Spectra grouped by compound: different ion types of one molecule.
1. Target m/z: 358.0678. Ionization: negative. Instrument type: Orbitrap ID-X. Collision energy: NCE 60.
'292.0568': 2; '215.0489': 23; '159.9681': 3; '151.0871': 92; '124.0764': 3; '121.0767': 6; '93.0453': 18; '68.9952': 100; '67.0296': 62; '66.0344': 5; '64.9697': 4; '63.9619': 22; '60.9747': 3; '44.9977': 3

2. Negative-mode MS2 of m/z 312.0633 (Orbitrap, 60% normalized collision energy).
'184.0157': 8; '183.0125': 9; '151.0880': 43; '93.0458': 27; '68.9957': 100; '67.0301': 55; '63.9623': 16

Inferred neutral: 313.0696 from 358.0678 as [M+HCOO]-; 313.0706 from 312.0633 as [M-H]-
Molecular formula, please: C10H14F3N3O3S. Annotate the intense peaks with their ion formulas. from the [M+HCOO]- precursor, 151.0871 C8H11N2O-; 93.0453 C5H5N2-; 68.9952 CF3-; 67.0296 C3H3N2-; 63.9619 O2S-. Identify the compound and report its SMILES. O=S(=O)(NCC(F)(F)F)c1cnn(C2CCOCC2)c1.
